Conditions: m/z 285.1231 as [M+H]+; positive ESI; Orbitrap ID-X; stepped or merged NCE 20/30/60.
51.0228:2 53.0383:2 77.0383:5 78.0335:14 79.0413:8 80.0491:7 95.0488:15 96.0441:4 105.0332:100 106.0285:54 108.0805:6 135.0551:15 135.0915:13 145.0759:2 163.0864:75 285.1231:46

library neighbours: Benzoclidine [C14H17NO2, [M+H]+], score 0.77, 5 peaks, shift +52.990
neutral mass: 284.1161
formula: C16H16N2O3
rdbe: 10
smiles: O=C(NCCCOC(=O)c1ccccc1)c1ccncc1
